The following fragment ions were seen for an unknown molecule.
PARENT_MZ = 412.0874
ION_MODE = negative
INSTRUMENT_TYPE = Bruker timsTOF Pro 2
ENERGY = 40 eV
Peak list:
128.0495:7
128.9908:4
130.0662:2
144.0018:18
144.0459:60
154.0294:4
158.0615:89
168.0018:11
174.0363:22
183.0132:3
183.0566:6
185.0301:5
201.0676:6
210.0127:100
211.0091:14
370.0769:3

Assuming [M-H]-, what neutral mass results? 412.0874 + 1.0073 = 413.0947 Da.
Formula: C21H17ClFN3O3, +1.0 ppm, RDBE 14 (one of 219 candidates at 10 ppm).
Can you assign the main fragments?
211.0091 C9H5ClFN2O-, loss of C12H11NO2
210.0127 C10H6ClFNO-, loss of C11H10N2O2
174.0363 C10H5FNO-, loss of C11H11ClN2O2
168.0018 C8H4ClFN-, loss of C13H12N2O3
158.0615 C10H8NO-, loss of C11H8ClFN2O2
144.0459 C9H6NO-, loss of C12H10ClFN2O2
144.0018 C6H4ClFN-, loss of C15H12N2O3
Solution: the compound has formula C21H17ClFN3O3 and SMILES c1cc2ccccc2c(=O)n1CC(=O)NC1CC(=O)N(c2ccc(Cl)c(F)c2)C1.
